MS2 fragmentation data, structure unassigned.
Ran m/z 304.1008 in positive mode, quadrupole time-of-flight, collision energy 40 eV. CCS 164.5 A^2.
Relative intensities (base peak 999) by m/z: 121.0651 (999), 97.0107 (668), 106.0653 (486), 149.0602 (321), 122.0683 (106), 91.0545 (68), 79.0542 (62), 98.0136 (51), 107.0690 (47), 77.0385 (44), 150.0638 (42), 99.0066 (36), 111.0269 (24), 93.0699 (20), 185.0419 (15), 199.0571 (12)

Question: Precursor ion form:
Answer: [M+H]+
Question: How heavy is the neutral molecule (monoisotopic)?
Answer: 303.0929
Question: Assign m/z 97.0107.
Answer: C5H5S+
Question: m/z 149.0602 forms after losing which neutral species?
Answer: C7H9NOS
Question: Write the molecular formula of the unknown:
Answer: C16H17NO3S
Question: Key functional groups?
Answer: ester; amide; methoxy; benzene ring; thiophene
Question: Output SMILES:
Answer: c1csc(CCC(=O)NC(C(=O)OC)c2ccccc2)c1
